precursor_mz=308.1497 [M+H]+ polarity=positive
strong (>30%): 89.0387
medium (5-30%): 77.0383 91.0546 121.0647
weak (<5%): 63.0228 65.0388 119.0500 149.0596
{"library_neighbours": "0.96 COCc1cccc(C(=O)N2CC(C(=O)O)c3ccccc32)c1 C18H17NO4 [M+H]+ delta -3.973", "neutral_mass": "307.1420", "candidate_formulas": "C9H21N7O3S (-0.8 ppm), C17H25NS2 (-1.4 ppm), C16H21NO5 (+1.5 ppm), C14H18FN5O2 (-6.6 ppm); 24 CHNOPSFCl formulas within 10 ppm", "formula": "C16H21NO5", "fragments": "121.0647 C8H9O+, 91.0546 C7H7+, 89.0387 C7H5+", "diagnostic_ions": "91.0546 = benzyl/tropylium; 77.0383 = phenyl", "groups": "carboxylic acid; amide; methoxy; benzene ring", "smiles": "COCc1cccc(C(=O)N(CC(=O)O)C2CCOCC2)c1", "instrument": "Bruker timsTOF Pro 2", "collision_energy": "60 eV", "ccs": "171.0"}
